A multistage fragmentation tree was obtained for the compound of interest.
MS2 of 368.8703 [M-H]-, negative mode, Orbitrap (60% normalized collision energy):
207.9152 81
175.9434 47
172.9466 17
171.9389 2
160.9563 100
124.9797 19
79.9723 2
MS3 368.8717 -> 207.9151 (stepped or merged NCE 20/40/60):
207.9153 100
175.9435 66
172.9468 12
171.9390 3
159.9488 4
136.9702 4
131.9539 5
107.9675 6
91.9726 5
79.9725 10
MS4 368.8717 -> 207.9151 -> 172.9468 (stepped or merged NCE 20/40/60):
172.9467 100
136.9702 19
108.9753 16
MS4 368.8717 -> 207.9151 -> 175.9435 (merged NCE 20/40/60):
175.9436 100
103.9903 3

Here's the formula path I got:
C12H5Cl4O3S- -(C6H3Cl2O)-> C6H2Cl2O2S- -(Cl)-> C6H2ClO2S-
C12H5Cl4O3S- -(C6H3Cl2O)-> C6H2Cl2O2S- -(S)-> C6H2Cl2O2-
Formula	C12H6Cl4O3S
Class	Benzene and substituted derivatives / Phenyl sulfoxides
Smiles	c1(Cl)cc(Cl)c(O)c([S+]([O-])c2cc(Cl)cc(Cl)c2O)c1
Name	Bithionoloxide
